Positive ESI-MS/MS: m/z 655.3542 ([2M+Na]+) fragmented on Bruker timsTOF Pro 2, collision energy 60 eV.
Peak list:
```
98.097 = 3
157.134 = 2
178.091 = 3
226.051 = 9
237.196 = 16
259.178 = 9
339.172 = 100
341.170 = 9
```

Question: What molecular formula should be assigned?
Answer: C15H28N2O3S
Question: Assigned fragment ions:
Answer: 259.178 C14H24N2NaO+, 237.196 C14H25N2O+, 226.051 C8H13NNaO3S+, 98.097 C6H12N+
Question: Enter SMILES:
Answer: CC1CCC(NC(=O)NC2CCCCC2S(C)(=O)=O)CC1
